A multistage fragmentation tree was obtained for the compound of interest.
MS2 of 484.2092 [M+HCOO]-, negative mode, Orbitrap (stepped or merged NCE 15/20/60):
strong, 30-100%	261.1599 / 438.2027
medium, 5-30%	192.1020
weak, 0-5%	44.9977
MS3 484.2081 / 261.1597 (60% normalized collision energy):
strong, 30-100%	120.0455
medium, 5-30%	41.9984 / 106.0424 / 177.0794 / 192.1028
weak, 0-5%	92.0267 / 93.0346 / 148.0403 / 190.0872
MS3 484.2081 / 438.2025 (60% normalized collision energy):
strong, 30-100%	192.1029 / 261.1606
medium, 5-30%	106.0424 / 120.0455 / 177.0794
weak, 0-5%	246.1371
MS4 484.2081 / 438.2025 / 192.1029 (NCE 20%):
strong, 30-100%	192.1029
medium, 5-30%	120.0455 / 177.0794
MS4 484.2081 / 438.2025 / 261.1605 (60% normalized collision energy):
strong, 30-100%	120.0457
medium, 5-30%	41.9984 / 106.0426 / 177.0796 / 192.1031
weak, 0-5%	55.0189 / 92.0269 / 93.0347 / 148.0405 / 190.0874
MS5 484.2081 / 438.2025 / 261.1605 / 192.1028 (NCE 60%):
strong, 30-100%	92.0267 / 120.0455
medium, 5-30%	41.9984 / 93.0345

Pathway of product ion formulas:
C25H30N3O7-, minus C10H9NO5 gives C15H21N2O2-
C25H30N3O7-, minus CH2O2 gives C24H28N3O5-, minus C13H14N2O3 gives C11H14NO2-
C25H30N3O7-, minus CH2O2 gives C24H28N3O5-, minus C9H7NO3 gives C15H21N2O2-, minus C4H7N gives C11H14NO2-
Best-fit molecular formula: C24H29N3O5. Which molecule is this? N1-(2,3-DIHYDRO-1,4-BENZODIOXIN-6-YL)-N3-[(3-METHOXYPHENYL)METHYL]-3-METHYLPIPERIDINE-1,3-DICARBOXAMIDE. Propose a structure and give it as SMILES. c1ccc(OC)cc1CNC(=O)C1(C)CCCN(C(=O)Nc2ccc3c(c2)OCCO3)C1.
